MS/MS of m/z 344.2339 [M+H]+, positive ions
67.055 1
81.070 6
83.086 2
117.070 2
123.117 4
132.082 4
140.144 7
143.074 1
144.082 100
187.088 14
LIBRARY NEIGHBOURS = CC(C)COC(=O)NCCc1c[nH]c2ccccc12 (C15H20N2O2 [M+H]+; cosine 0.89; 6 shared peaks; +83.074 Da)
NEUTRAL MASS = 343.2260
FORMULA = C20H29N3O2
FRAGMENTS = 187.088 C11H11N2O+; 144.082 C10H10N+; 140.144 C9H18N+; 132.082 C9H10N+; 81.070 C6H9+
RDBE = 8
SMILES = N(CCc1c[nH]c2ccccc12)C(=O)NCC(C)(O)C1CCCCC1
INSTRUMENT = Bruker timsTOF Pro 2
COLLISION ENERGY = 40 eV
CCS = 180.8
